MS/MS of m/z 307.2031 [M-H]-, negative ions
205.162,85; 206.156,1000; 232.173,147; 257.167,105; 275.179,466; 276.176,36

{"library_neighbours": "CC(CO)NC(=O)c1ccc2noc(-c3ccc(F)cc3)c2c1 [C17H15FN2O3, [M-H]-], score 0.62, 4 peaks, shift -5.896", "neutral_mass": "308.2100", "formula": "C17H28N2O3", "fragments": "276.176 C17H24O3-, 275.179 C16H23N2O2-, 257.167 C16H21N2O-, 232.173 C15H22NO-, 206.156 C13H20NO-, 205.162 C14H21O-", "smiles": "COCC(NC(=O)C12CC3CC(C)(CC(C)(C3)C1)C2)C(N)=O", "instrument": "Bruker timsTOF Pro 2", "collision_energy": "40 eV", "ccs": "178.4"}
